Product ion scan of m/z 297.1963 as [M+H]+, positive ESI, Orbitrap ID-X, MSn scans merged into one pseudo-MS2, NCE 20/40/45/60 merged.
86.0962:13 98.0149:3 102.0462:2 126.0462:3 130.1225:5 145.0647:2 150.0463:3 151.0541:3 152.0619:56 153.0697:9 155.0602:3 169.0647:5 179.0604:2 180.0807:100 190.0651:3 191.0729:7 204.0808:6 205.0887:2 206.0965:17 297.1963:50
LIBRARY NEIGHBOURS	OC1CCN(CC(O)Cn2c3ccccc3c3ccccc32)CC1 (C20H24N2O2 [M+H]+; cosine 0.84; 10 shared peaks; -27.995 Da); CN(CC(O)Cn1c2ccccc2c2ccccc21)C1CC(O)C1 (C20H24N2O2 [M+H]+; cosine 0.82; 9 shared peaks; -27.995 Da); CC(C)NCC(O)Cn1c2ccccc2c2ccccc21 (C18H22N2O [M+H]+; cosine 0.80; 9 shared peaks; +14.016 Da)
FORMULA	C19H24N2O
FRAGMENTS	206.0965 C15H12N+, 180.0807 C13H10N+, 86.0962 C5H12N+
GROUPS	alcohol, tertiary amine, benzene ring, indole
SMILES	CCN(CC)CC(O)Cn1c2ccccc2c2ccccc21
